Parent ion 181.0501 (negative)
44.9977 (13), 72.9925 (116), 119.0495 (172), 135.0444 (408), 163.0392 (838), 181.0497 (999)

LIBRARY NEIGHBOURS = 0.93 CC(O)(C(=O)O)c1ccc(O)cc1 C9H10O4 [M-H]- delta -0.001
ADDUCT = [M-H]-
FORMULA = C9H10O4
PRECURSOR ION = C9H9O4-
CLASS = Phenylpropanoids and polyketides > Phenylpropanoic acids
NAME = (+-)-3-(4-Hydroxyphenyl)lactic acid
SMILES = C(=O)(O)C(O)Cc1ccc(O)cc1
REPORTED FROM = Homo sapiens
INSTRUMENT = Orbitrap ID-X
COLLISION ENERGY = NCE 20
